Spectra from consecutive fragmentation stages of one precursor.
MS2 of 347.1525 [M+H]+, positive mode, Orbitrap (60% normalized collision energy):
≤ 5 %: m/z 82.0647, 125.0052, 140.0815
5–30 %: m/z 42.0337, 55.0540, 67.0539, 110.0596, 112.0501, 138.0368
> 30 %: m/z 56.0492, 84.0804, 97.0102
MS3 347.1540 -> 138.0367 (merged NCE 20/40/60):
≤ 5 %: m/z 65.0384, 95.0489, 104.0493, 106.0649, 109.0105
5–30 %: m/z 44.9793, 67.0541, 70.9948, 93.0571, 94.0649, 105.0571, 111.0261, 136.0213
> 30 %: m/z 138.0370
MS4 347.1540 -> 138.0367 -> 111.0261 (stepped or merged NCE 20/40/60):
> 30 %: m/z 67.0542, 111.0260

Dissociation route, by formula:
C17H23N4O2S+ -(C10H15N3O2)-> C7H8NS+ -(CHN)-> C6H7S+
formula	C17H22N4O2S
name	1-{4-[(3-ETHOXYPYRAZIN-2-YL)AMINO]PIPERIDIN-1-YL}-2-(THIOPHEN-2-YL)ETHAN-1-ONE
smiles	CCOc1nccnc1NC1CCN(C(=O)Cc2cccs2)CC1
